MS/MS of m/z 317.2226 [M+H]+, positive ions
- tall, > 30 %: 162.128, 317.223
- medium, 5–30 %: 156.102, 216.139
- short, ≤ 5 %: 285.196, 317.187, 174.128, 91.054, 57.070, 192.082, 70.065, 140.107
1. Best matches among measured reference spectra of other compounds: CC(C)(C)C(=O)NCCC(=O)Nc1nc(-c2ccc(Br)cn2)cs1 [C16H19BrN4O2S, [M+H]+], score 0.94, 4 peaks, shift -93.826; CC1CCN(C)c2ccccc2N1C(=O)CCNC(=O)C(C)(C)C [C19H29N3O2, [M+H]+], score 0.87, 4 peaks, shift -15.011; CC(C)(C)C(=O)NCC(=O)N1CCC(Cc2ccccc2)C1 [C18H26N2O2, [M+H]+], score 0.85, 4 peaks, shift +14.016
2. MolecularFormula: C19H28N2O2
3. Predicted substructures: amide; benzene ring; pyrrolidine
4. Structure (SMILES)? CC(C)(C)C(=O)NCCC(=O)N1CCCC1Cc1ccccc1
5. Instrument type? Orbitrap ID-X
6. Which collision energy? NCE 20%
